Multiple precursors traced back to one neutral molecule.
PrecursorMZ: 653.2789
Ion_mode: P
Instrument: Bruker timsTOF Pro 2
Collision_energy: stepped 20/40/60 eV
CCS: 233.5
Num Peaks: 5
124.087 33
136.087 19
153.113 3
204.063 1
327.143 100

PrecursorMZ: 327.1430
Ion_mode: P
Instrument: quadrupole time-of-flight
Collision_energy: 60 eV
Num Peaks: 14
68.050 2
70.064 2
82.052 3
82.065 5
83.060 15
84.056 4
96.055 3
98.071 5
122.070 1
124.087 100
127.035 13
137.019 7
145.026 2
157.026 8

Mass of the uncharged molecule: 326.1358 from 653.2789 as [2M+H]+, 326.1357 from 327.1430 as [M+H]+.
{"formula": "C15H17F3N4O", "fragments": "from the [M+H]+ precursor, 157.026 C8H4F3+; 137.019 C8H3F2+; 127.035 C7H5F2+; 124.087 C6H10N3+; 98.071 C4H8N3+", "name": "2-{[(5-cyclopropyl-4-methyl-4H-1,2,4-triazol-3-yl)methyl]amino}-2-(3,4,5-trifluorophenyl)ethan-1-ol", "smiles": "Cn1c(CNC(CO)c2cc(F)c(F)c(F)c2)nnc1C1CC1"}
